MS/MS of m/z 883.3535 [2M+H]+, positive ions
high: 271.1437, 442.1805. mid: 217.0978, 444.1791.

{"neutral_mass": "441.1722", "formula": "C23H27N3O4S", "fragments": "217.0978 C12H13N2O2+", "smiles": "Cc1cccc(S(=O)(=O)NC2CCN(C3CC(=O)N(Cc4ccccc4)C3=O)CC2)c1", "name": "N-[1-(1-benzyl-2,5-dioxopyrrolidin-3-yl)piperidin-4-yl]-3-methylbenzene-1-sulfonamide", "instrument": "Bruker timsTOF Pro 2", "collision_energy": "20/40/60 eV combined", "ccs": "287.4"}
